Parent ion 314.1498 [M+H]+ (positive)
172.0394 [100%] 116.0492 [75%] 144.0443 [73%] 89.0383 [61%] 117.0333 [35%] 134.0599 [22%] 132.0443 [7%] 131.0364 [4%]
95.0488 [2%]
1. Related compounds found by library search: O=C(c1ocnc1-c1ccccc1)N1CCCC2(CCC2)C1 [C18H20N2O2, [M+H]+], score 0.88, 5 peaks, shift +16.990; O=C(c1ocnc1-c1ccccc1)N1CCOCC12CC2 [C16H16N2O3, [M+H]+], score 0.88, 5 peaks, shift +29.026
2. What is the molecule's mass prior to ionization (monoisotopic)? 313.1426
3. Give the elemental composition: C17H19N3O3
4. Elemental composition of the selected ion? C17H20N3O3+
5. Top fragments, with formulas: 172.0394 C10H6NO2+; 144.0443 C9H6NO+; 116.0492 C8H6N+
6. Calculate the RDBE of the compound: 10
7. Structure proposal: CN(C)C(=O)C1CCCN1C(=O)c1ocnc1-c1ccccc1
8. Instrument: Orbitrap ID-X
9. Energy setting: 60% (normalized)
